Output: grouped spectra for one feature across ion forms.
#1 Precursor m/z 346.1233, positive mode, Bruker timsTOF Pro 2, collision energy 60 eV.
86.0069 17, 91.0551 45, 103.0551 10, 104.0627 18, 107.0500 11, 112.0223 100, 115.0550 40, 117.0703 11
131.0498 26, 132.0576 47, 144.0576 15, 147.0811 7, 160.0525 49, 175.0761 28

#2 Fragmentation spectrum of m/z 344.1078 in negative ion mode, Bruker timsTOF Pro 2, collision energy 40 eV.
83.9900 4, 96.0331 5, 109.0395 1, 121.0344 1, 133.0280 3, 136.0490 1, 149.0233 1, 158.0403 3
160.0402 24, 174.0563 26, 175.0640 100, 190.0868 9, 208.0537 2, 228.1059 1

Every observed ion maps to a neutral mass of 345.1160 from 346.1233 as [M+H]+, 345.1151 from 344.1078 as [M-H]-.
{"formula": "C17H19N3O3S", "fragments": "from the [M+H]+ precursor, 175.0761 C11H11O2+, 131.0498 C9H7O+, 115.0550 C9H7+, 112.0223 C5H6NS+, 91.0551 C7H7+", "smiles": "COc1cccc2cc(C(C)NC(=O)NC(C)c3nccs3)oc12"}
